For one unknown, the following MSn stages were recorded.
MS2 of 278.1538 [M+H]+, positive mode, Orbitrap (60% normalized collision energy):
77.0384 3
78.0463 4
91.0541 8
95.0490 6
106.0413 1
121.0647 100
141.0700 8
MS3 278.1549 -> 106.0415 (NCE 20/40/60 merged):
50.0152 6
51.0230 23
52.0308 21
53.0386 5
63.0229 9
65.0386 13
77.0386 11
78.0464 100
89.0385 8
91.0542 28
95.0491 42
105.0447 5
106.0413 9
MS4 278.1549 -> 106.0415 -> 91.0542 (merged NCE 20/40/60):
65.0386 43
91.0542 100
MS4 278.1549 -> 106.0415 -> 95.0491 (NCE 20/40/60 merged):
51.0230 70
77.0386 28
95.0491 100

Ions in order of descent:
C19H20NO+ -(C12H14N)-> C7H6O+
What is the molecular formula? C19H19NO
Please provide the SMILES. c1(OC)ccc(CNCc2cccc3ccccc23)cc1
